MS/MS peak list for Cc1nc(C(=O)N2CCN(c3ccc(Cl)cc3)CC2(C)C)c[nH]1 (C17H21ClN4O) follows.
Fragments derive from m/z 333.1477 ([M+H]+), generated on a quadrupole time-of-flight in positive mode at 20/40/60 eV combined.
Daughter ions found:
108.0565 31
109.0411 31
152.0827 100
153.0349 2
262.0748 3
333.1482 7
